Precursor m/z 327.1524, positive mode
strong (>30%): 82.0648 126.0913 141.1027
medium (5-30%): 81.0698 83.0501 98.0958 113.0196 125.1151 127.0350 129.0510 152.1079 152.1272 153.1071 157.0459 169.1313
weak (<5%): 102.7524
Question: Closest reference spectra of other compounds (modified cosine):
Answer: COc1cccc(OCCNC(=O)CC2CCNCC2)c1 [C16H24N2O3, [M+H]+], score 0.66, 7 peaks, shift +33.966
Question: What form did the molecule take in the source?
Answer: [M+H]+
Question: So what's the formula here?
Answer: C16H20F2N2O3
Question: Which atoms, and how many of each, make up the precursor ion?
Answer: C16H21F2N2O3+
Question: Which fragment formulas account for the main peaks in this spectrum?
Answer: 157.0459 C8H7F2O+; 141.1027 C7H13N2O+; 129.0510 C7H7F2+; 126.0913 C7H12NO+; 82.0648 C5H8N+
Question: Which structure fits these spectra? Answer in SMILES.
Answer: CC(Oc1ccc(F)c(F)c1)C(=O)N1CCC(CC(N)=O)CC1
Question: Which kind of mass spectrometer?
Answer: Bruker timsTOF Pro 2
Question: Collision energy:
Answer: 40 eV
Question: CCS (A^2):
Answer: 173.2
